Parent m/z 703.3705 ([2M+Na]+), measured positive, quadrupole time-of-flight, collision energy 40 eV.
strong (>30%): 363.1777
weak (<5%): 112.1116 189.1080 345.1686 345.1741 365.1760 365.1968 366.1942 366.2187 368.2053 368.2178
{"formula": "C19H24N4O2", "rdbe": "10", "smiles": "Cn1cnnc1C1CCN(C(=O)COc2ccc3c(c2)CCC3)CC1"}
